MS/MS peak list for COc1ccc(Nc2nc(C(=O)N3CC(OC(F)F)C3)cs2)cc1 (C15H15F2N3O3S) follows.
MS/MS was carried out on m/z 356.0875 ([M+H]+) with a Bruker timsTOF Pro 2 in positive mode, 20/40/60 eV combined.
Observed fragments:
* 77.039;4% "C3H6FO+"
* 107.050;3% "C7H7O+"
* 120.045;9% "C7H6NO+"
* 122.006;3%
* 134.006;3%
* 134.061;17% "C5H9FNO2+"
* 148.994;3% "C7H3NOS+"
* 150.002;21%
* 162.025;3%
* 164.017;16%
* 165.025;48%
* 174.025;5%
* 178.033;2%
* 190.021;13%
* 205.044;45%
* 233.039;100%
* 251.050;5%
* 356.088;98% "C15H16F2N3O3S+"
